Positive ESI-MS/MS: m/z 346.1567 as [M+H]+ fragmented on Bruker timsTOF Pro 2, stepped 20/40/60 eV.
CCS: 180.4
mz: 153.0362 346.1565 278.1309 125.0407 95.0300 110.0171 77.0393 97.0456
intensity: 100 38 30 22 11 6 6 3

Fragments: 278.1309 C14H17FN3O2+; 153.0362 C8H6FO2+; 125.0407 C7H6FO+; 95.0300 C6H4F+
Formula: C18H20FN3O3
Rdbe: 10
Smiles: COc1cc(C(=O)N2CCCC(c3noc(C4CC4)n3)C2)ccc1F
